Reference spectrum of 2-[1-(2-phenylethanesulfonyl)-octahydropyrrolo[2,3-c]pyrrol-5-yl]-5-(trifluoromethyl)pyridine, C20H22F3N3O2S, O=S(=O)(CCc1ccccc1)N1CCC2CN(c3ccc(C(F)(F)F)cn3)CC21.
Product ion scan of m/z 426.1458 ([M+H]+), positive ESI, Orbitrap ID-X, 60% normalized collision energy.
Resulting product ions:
SMALL (below 5%): 82.0648 [C5H8N+] / 95.0488 / 175.0477 [C7H6F3N2+]
MEDIUM (5-30%): 79.0539 [C6H7+] / 103.0539 [C8H7+]
LARGE (above 30% of base peak): 105.0695 [C8H9+]
